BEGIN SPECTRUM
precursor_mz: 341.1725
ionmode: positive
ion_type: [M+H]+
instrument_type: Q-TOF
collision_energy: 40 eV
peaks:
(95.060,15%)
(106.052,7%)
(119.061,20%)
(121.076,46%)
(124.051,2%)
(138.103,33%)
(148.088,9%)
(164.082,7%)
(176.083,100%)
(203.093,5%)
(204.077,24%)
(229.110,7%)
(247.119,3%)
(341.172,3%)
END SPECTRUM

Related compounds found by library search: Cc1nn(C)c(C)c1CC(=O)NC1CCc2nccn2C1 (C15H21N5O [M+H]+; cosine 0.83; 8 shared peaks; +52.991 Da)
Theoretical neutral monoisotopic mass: 340.1648
Best-fit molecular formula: C17H20N6O2
Annotated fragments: 204.077 C10H10N3O2+; 176.083 C9H10N3O+; 164.082 C8H10N3O+; 148.088 C8H10N3+; 138.103 C7H12N3+; 121.076 C7H9N2+; 119.061 C7H7N2+; 95.060 C5H7N2+
What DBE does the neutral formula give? 11
Annotated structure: Cc1nc2cc(=O)[nH]n2c(C)c1CC(=O)NC1CC(c2ncc[nH]2)C1
So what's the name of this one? 2-{5,7-dimethyl-2-oxo-1H,2H-pyrazolo[1,5-a]pyrimidin-6-yl}-N-[3-(1H-imidazol-2-yl)cyclobutyl]acetamide
